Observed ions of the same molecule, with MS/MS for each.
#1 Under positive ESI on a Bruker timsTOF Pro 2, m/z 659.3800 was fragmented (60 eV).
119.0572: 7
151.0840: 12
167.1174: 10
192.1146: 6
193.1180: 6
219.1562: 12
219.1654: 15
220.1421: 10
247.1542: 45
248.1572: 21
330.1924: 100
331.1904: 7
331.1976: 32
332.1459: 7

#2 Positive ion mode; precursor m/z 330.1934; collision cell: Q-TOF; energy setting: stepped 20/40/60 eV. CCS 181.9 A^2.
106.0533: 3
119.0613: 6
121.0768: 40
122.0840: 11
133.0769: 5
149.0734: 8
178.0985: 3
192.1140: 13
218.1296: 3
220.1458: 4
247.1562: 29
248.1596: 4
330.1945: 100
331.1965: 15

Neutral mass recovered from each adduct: 329.1864 from 659.3800 as [2M+H]+, 329.1861 from 330.1934 as [M+H]+.
Question: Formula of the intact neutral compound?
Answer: C17H23N5O2
Question: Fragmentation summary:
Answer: from the [2M+H]+ precursor, 330.1924 C17H24N5O2+; 247.1542 C13H19N4O+; 192.1146 C10H14N3O+; 167.1174 C9H15N2O+
Question: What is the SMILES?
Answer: c1c(CN2CCN(C(=O)C3CCCc4nccn43)CC2)noc1C
